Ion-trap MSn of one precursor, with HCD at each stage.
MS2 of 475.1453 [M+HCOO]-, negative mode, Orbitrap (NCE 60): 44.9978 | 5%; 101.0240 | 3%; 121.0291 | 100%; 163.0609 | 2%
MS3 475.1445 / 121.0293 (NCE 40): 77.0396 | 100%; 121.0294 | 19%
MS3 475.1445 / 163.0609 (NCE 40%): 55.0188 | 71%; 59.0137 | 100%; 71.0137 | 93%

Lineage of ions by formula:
C20H27O13-, minus C13H22O11 gives C7H5O2-
C20H27O13-, minus C14H16O8 gives C6H11O5-
Formula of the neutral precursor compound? C19H26O11. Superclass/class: Carbohydrates and carbohydrate conjugates. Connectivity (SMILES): O=C(OCC1OC(OC2COC(CO)C(O)C2O)C(O)C(O)C1O)c1ccccc1.
